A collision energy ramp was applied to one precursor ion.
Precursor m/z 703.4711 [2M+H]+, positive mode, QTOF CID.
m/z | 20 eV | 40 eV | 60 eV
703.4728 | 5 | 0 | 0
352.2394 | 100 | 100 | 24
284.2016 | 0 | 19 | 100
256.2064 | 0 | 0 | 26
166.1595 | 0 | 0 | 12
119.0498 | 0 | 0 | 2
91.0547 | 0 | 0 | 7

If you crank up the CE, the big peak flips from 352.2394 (C22H30N3O+) to 284.2016 (C19H26NO+).
formula: C22H29N3O
smiles: C(c1ccc(C(=O)N2CCC(C)C3(CCCCC3)C2)cc1)n1cccn1
